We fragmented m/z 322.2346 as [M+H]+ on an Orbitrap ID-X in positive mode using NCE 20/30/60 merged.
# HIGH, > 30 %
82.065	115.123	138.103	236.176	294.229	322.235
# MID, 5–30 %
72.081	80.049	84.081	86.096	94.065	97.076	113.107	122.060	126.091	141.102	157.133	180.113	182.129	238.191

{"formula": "C15H27N7O", "smiles": "n1nnn(C)c1N1CCC(CC(=O)N2CCN(CC)CC2)CC1"}
